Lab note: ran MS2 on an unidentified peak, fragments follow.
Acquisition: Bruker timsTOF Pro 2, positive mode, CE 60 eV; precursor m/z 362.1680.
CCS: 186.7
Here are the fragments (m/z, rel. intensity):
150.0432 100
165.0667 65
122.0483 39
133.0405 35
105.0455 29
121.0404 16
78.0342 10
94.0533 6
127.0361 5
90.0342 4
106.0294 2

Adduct [M+H]+ -> M = 362.1680 - 1.0073 = 361.1607 Da
Mass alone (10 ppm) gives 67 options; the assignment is C19H21F2N3O2, error +1.5 ppm, RDBE 10.
Assign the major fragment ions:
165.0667 C8H9N2O2+, loss of C11H13F2N
150.0432 C7H6N2O2+, loss of C12H16F2N
127.0361 C7H5F2+, loss of C12H17N3O2
90.0342 C6H4N+, loss of C13H18F2N2O2
78.0342 C5H4N+, loss of C14H18F2N2O2
Identified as COc1ccc(NC(=O)N2CCCC(c3cc(F)ccc3F)C2)c(C)n1 (molecular formula C19H21F2N3O2).
Can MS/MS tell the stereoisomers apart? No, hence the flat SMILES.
